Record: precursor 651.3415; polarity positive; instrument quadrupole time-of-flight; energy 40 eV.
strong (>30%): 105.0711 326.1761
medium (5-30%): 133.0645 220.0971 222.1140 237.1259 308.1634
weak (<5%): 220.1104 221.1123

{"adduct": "[2M+H]+", "formula": "C20H23NO3", "groups": "amide; alcohol; benzene ring", "smiles": "Cc1ccc(CN(CCO)C(=O)C2OCCc3ccccc32)cc1"}
